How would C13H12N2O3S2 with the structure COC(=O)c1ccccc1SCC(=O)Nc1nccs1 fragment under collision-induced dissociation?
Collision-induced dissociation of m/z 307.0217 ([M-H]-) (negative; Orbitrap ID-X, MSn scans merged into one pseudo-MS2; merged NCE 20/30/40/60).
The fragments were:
56.9803:53 C2HS- / 57.9755:119 CNS- / 65.0143:93 / 67.0301:52 / 71.9675:70 C2OS- / 81.9756:138 C3NS- / 99.0020:228 C3H3N2S- / 102.9564:24 / 106.9961:36 C6H3S- / 108.0039:196 C6H4S- / 115.9634:82 / 121.0117:26 C7H5S- / 149.0065:999 C8H5OS- / 151.9935:75 C7H4O2S- / 167.0170:169 C8H7O2S- / 201.0129:163 / 307.0207:82 C13H11N2O3S2-
